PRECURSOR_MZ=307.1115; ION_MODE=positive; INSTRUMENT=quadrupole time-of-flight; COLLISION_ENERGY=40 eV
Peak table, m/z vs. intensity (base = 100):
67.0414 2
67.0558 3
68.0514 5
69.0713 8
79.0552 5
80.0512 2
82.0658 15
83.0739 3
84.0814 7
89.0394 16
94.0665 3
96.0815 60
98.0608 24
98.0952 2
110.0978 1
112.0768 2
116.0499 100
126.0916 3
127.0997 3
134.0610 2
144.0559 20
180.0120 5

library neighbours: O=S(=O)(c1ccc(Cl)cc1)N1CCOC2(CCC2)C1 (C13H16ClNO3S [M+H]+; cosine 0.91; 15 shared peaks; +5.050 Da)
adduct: [M+H]+
candidate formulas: C23H14O (-0.8 ppm), C15H18N2O3S (+1.3 ppm), C12H22ClF3OS (+3.3 ppm), C12H16F6O2 (-4.0 ppm), C13H15FN6S (-6.8 ppm); 51 CHNOPSFCl formulas within 10 ppm
formula: C15H18N2O3S
rdbe: 8
smiles: Cc1cc(S(=O)(=O)N2CCOCC3(CC3)C2)ccc1C#N
name: 2-methyl-4-{5-oxa-8-azaspiro[2.6]nonane-8-sulfonyl}benzonitrile
